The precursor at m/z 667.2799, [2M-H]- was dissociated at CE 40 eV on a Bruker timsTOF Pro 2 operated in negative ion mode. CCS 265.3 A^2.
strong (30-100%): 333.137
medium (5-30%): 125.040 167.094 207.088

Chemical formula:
C16H19FN4O3
What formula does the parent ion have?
C32H37F2N8O6-
Which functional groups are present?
amide; benzene ring; piperidine; aryl fluoride
Assigned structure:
Cc1ccc(F)c(OCC(=O)N2CCC(c3nc(=O)[nH][nH]3)CC2)c1
